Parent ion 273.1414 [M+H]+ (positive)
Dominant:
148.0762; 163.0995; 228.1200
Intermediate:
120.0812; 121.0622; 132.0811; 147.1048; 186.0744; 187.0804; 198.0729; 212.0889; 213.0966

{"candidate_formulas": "C13H18F2N2O2 (+1.8 ppm), C18H21Cl (+3.5 ppm), C8H19ClF2N6 (+4.9 ppm); 17 CHNOPSFCl formulas within 10 ppm", "formula": "C13H18F2N2O2", "fragments": "228.1200 C12H16F2NO+; 163.0995 C10H13NO+; 148.0762 C9H10NO+", "rdbe": "5", "groups": "amide, aniline nitrogen, benzene ring", "name": "2-{[3-(2,2-difluoroethoxy)-4-methylphenyl]amino}butanamide", "smiles": "CCC(Nc1ccc(C)c(OCC(F)F)c1)C(N)=O", "instrument": "Bruker timsTOF Pro 2", "collision_energy": "40 eV", "ccs": "163.6"}
